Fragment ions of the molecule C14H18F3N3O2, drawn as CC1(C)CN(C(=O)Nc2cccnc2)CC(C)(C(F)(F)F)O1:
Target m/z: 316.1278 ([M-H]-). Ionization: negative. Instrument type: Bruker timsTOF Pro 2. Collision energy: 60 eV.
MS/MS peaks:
138.0725 (10), 131.0615 (14, C8H7N2-), 126.0923 (22, C7H12NO-), 124.0773 (10, C7H10NO-), 98.0414 (66), 93.0461 (100, C5H5N2-), 93.0167 (22, C3H3F2O-), 68.9959 (84, CF3-)
CCS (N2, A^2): 169.6
